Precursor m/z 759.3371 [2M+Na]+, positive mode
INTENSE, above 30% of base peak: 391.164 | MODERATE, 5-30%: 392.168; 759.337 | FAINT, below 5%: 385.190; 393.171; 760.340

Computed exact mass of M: 368.1736. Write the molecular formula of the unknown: C21H24N2O4. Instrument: Bruker timsTOF Pro 2. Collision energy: 20 eV. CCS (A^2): 264.6.
